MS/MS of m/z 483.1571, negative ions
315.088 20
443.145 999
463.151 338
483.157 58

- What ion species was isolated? [M-H]-
- Determine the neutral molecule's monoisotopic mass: 484.1657
- Formulas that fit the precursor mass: C22H29ClF4O5 (+0.9 ppm), C24H23F3N6S (-2.7 ppm), C17H32N4O8S2 (-3.7 ppm); 182 CHNOPSFCl formulas within 5 ppm
- Provide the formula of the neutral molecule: C24H23F3N6S
- Peak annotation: 463.151 C24H21F2N6S-; 443.145 C24H20FN6S-
- Which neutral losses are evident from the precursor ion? FH (hydrogen fluoride) to 463.151
- Compound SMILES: Cc1c(CN2CCC(Nc3ncnc4sc(CC(F)(F)F)cc34)CC2)ccc2[nH]c(C#N)cc12
- MS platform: Orbitrap ID-X
- Which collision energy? NCE 20
